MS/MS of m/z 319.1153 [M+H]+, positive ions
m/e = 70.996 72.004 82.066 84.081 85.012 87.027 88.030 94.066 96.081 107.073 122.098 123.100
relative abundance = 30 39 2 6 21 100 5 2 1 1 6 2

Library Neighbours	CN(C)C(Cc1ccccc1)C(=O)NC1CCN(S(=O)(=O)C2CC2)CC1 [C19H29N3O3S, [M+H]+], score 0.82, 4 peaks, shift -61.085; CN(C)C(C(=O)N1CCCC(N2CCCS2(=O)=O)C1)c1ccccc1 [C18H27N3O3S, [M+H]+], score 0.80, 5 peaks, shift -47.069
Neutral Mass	318.1072
Formula	C13H22N2O3S2
Fragments	122.098 C8H12N+; 87.027 C4H7S+; 85.012 C4H5S+; 72.004 C3H4S+; 70.996 C3H3S+
Diagnostic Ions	84.081 = tetrahydropyridinium (piperidine type)
Smiles	CSC1(C(=O)N2CCCC(N3CCCS3(=O)=O)C2)CC1
Instrument	Bruker timsTOF Pro 2
Collision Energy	60 eV
Ccs	164.8
